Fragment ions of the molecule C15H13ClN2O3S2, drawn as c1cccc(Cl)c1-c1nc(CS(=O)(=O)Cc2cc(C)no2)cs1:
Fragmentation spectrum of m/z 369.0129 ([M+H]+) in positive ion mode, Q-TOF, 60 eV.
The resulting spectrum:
{70.9958, 46} {102.0347, 11} {138.0109, 100} {174.0372, 12} [C10H8NS+] {209.0064, 49}
